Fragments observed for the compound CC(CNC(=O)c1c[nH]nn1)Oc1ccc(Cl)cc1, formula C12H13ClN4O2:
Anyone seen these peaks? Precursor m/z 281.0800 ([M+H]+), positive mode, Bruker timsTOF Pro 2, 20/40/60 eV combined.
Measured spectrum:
less abundant [5 to 30%]: [68.0136; 80.0499; 110.9999 [C6H4Cl+]; 141.0107 [C7H6ClO+]; 169.0422 [C9H10ClO+]; 189.1030]
abundant [over 30%]: [96.0197 [C3H2N3O+]; 153.0774 [C6H9N4O+]]
CCS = 166.0
